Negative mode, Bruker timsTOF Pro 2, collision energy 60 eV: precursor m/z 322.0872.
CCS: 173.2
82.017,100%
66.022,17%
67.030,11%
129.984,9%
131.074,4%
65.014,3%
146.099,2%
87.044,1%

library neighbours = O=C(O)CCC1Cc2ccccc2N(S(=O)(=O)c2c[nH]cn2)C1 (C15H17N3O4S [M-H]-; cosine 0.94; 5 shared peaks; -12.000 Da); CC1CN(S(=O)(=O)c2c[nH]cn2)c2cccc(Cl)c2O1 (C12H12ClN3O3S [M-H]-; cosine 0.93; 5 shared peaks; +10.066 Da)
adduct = [M-H]-
candidate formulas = C14H17N3O4S (+1.5 ppm), C14H17F4NOS (-6.9 ppm), C16H15F2NO4 (-7.5 ppm); 63 CHNOPSFCl formulas within 10 ppm
formula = C14H17N3O4S
precursor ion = C14H16N3O4S-
rdbe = 8
smiles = CCC(Cc1ccc(NS(=O)(=O)c2c[nH]cn2)cc1)C(=O)O
